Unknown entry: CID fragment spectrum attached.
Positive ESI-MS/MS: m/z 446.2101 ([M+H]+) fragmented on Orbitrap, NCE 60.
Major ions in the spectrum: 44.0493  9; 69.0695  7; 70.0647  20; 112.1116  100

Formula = C23H31N3O4S
Smiles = COC(=O)c1sc2nc(C)c3c(c2c1NC(=O)CN1CCC(C)CC1)CC(C)(C)OC3
